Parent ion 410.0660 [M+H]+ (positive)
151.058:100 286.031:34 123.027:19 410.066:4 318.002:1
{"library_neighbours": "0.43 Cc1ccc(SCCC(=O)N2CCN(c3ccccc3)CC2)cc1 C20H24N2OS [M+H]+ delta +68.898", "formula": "C19H20ClNO3S2", "smiles": "Cc1ccc(SCCNC(=O)C2(S(=O)(=O)c3ccc(Cl)cc3)CC2)cc1", "instrument": "Bruker timsTOF Pro 2", "collision_energy": "20 eV", "ccs": "190.6"}
